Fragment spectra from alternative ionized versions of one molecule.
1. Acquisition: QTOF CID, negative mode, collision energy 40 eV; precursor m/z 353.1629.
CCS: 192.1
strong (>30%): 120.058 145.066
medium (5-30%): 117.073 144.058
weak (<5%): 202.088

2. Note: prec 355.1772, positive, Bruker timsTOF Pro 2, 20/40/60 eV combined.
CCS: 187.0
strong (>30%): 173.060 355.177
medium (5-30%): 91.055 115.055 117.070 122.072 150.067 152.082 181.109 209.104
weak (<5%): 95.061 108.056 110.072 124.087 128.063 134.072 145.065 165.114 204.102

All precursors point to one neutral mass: 354.1702 from 353.1629 as [M-H]-; 354.1699 from 355.1772 as [M+H]+.
- What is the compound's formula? C19H22N4O3
- Propose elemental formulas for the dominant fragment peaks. from the [M+H]+ precursor, 173.060 C11H9O2+, 152.082 C7H10N3O+, 122.072 C6H8N3+, 117.070 C9H9+, 115.055 C9H7+
- Can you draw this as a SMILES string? Cc1c(C(=O)N(C)CC2OCCC2c2ncn[nH]2)oc2c(C)cccc12
